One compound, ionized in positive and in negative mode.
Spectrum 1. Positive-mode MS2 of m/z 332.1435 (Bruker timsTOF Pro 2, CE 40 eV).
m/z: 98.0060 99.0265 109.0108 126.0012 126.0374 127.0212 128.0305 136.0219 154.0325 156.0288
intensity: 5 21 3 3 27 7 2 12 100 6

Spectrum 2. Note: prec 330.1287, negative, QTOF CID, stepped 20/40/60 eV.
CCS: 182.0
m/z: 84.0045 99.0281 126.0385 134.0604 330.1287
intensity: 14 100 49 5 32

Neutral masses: 331.1362 from 332.1435 as [M+H]+, 331.1360 from 330.1287 as [M-H]-.
Which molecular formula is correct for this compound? C17H21N3O2S
List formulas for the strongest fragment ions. from the [M-H]- precursor, 134.0604 C8H8NO-; 126.0385 C6H8NS-
2D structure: CC(C)c1ncsc1C(=O)N1CCN(c2ccccc2O)CC1
